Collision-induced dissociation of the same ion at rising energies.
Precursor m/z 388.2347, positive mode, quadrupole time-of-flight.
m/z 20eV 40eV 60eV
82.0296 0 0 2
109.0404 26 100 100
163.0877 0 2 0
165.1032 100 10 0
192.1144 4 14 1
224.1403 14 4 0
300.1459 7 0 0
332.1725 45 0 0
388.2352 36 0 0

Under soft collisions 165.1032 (C9H13N2O+) leads; under hard collisions 109.0404 (C5H5N2O+) leads.
1. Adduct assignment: [M+H]+
2. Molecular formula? C20H29N5O3
3. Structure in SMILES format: COC1(c2nc(C3CC3)no2)CCN(C(=O)c2cn(C(C)(C)C)nc2C)CC1
